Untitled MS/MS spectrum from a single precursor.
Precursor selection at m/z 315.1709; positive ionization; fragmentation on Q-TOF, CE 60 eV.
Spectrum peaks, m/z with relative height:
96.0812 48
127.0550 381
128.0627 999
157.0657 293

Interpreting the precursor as [M+H]+ gives M = 315.1709 - 1.0073, i.e. 314.1636 Da.
36 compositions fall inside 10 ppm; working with C18H22N2O3 (+1.8 ppm; RDBE 9).
Explaining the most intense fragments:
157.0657 C11H9O+, loss of C7H14N2O2
128.0627 C10H8+, loss of C8H15N2O3
127.0550 C10H7+, loss of C8H16N2O3
96.0812 C6H10N+, loss of C12H13NO3
Formula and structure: C18H22N2O3; NC(=O)CC1(O)CCCN(C(=O)c2ccc3c(c2)CCC=C3)C1
